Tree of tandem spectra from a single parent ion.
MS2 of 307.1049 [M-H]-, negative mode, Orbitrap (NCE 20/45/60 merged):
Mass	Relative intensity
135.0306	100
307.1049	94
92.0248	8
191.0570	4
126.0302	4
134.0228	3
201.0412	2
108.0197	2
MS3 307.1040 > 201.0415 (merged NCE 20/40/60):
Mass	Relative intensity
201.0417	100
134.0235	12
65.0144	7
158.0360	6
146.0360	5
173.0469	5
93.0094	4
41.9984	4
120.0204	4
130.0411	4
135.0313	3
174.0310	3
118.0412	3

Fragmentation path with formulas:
C13H15N4O5- -(C4H10O3)-> C9H5N4O2-
{"formula": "C13H16N4O5", "name": "2',3'-O-Isopropylideneinosine", "smiles": "CC1(C)OC2C(CO)OC(n3cnc4c(=O)nc[nH]c43)C2O1"}
